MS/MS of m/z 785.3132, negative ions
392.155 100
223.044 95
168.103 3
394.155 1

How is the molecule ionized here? [2M-H]-
Which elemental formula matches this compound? C20H27NO5S
2D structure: O=C(O)C1CC2CCCCC2N1C(=O)CS(=O)(=O)CCCc1ccccc1
Instrument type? Bruker timsTOF Pro 2
Energy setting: stepped 20/40/60 eV
CCS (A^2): 274.9
